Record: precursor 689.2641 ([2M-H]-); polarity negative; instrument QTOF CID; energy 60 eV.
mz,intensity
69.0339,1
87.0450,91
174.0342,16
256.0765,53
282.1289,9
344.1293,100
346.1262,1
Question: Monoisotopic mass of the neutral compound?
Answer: 345.1358
Question: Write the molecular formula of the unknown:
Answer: C14H23N3O5S
Question: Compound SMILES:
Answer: CCn1cc(S(=O)(=O)N2CCC(O)(C(C)(C)C(=O)O)CC2)cn1
